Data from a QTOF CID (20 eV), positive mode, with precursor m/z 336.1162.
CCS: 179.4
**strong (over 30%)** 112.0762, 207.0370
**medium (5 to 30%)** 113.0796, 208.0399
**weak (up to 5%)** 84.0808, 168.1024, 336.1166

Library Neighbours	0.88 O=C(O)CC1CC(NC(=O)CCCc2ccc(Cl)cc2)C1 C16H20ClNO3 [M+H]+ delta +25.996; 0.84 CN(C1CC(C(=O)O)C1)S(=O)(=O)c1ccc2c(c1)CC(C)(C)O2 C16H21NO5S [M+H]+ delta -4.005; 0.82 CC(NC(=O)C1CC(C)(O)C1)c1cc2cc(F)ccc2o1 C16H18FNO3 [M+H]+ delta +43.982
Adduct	[M+H]+
Candidate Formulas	C13H16F3N3O4 (-1.1 ppm), C16H15F2N3O3 (+2.3 ppm), C10H20ClF2N3O5 (+8.9 ppm); 68 CHNOPSFCl formulas within 10 ppm
Formula	C16H15F2N3O3
Fragments	207.0370 C10H5F2N2O+, 112.0762 C6H10NO+
Name	2-(2-oxopyrrolidin-1-yl)ethyl 1-(2,4-difluorophenyl)-1H-pyrazole-4-carboxylate
Smiles	n1(-c2ccc(F)cc2F)cc(C(=O)OCCN2CCCC2=O)cn1
